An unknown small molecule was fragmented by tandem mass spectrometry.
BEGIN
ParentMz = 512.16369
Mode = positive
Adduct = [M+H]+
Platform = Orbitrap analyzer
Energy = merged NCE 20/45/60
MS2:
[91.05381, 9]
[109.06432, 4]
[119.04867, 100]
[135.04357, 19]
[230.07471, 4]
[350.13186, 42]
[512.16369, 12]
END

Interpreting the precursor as [M+H]+ gives M = 512.16369 - 1.0073, i.e. 511.1564 Da.
formula_candidates=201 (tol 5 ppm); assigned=C29H25N3O4S; error=-0.3 ppm; rdbe=19
Peak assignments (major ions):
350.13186 C20H20N3OS+, loss of C9H6O3
230.07471 C12H12N3S+, loss of C17H14O4
135.04357 C8H7O2+, loss of C21H19N3O2S; methylenedioxybenzyl or methoxybenzoyl
119.04867 C8H7O+, loss of C21H19N3O3S
91.05381 C7H7+, loss of C22H19N3O4S; benzyl/tropylium
Q: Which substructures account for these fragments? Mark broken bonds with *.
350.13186 *Nc1nc(-c2ccc3c(c2)CCN3C(=O)c2ccccc2C)c(C)s1
230.07471 *Nc1nc(-c2ccc3c(c2)CCN3*)c(C)s1
135.04357 *Cc1ccc2c(c1)OCO2
119.04867 *C(=O)c1ccccc1C
Structure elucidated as Cc1ccccc1C(=O)N1CCc2cc(-c3nc(NC(=O)Cc4ccc5c(c4)OCO5)sc3C)ccc21; its formula is C29H25N3O4S.
